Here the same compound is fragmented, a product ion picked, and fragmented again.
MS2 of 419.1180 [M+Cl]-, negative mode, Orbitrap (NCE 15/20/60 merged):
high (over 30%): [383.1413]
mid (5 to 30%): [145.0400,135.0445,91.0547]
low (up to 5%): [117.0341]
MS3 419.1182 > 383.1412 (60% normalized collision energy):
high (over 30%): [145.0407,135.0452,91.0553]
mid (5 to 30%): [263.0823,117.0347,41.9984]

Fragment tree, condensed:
C21H21ClFN2O4- -(ClH)-> C21H20FN2O4-
Assigned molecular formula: C21H21FN2O4. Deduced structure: O=C(Cc1cccc(C(=O)O)c1)NC1CCN(C(=O)c2ccccc2F)CC1.
